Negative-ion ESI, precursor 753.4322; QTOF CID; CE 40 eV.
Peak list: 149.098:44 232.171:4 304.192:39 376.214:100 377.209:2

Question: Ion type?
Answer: [2M-H]-
Question: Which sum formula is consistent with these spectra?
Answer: C21H31NO5
Question: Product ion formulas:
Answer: 376.214 C21H30NO5-; 304.192 C18H26NO3-; 232.171 C15H22NO-; 149.098 C10H13O-
Question: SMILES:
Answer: Cc1ccc(C(C)C)c(OC(C)C(=O)N(CCC(=O)O)C2CCOCC2)c1
Question: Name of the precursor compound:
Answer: 3-{2-[5-methyl-2-(propan-2-yl)phenoxy]-N-(oxan-4-yl)propanamido}propanoic acid
